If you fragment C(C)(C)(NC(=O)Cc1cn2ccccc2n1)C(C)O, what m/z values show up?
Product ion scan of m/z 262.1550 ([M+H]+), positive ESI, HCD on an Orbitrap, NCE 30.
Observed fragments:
ions <- data.frame(mz = c(69.070, 86.096, 87.080, 131.060, 158.071, 159.055, 176.082, 177.066, 244.144, 262.155),
  ab = c(0.05, 0.09, 0.12, 0.55, 1.00, 0.18, 0.41, 0.42, 0.43, 0.03),
  assignment = c("C5H9+", "C5H12N+", "C5H11O+", "C8H7N2+", "C9H8N3+", "C9H7N2O+", "C9H10N3O+", NA, "C14H18N3O+", "C14H20N3O2+"))
